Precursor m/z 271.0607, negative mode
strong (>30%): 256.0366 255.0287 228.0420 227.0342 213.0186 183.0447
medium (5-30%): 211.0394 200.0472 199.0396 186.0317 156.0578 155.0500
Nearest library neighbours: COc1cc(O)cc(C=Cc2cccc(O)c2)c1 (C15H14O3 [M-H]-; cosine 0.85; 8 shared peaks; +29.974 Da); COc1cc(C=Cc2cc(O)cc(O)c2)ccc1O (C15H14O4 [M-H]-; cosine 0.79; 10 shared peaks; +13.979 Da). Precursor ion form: [M-H]-. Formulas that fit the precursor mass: C15H12O5 (-1.8 ppm), C10H21ClO2S2 (+3.0 ppm), C8H9FN6O4 (+3.8 ppm); 18 CHNOPSFCl formulas within 5 ppm. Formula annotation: C15H12O5. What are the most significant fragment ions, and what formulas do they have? 256.0366 C14H8O5-, 255.0287 C14H7O5-, 228.0420 C13H8O4-, 227.0342 C13H7O4-, 213.0186 C12H5O4-. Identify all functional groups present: phenol, methoxy, benzene ring. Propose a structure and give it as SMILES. COc1cc(O)c2c(=O)oc3cc(O)cc(C)c3c2c1. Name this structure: Alternariol monomethyl ether. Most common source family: Pleosporaceae. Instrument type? Orbitrap ID-X. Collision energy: 60% (normalized).
